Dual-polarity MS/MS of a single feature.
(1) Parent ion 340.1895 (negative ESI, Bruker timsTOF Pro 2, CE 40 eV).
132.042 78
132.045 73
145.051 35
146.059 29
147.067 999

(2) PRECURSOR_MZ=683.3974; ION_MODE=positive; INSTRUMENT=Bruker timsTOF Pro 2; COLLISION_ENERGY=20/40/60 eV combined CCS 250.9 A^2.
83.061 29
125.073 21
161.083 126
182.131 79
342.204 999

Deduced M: 341.1968 from 340.1895 as [M-H]-; 341.1951 from 683.3974 as [2M+H]+.
{"formula": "C17H23N7O", "fragments": "from the [2M+H]+ precursor, 342.204 C17H24N7O+, 161.083 C8H9N4+", "smiles": "c1nn(C)c2nccc(NCC3OCCN(C)C3c3cncn3C)c12"}
